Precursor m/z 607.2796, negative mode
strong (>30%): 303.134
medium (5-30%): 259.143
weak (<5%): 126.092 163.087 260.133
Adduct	[2M-H]-
Formula	C16H20N2O4
Groups	carboxylic acid; amide; lactam; benzene ring
Smiles	O=C(CN1CCCCCC1=O)NCc1cccc(C(=O)O)c1
Name	3-{[2-(2-oxoazepan-1-yl)acetamido]methyl}benzoic acid
Instrument	Bruker timsTOF Pro 2
Collision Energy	40 eV
Ccs	248.0
